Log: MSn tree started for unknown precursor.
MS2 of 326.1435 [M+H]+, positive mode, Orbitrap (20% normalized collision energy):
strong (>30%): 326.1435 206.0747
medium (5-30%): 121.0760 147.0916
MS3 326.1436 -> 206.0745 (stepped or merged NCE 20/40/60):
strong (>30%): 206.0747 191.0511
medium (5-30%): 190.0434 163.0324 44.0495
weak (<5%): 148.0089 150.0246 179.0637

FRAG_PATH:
C17H20N5S+ -(C7H8N2)-> C10H12N3S+
1. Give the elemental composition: C17H19N5S
2. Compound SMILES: CCc1cc2c(N3CCN(c4ccccn4)CC3)ncnc2s1
3. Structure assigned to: 6-Ethyl-4-(4-(pyridin-2-yl)piperazin-1-yl)thieno[2,3-d]pyrimidine
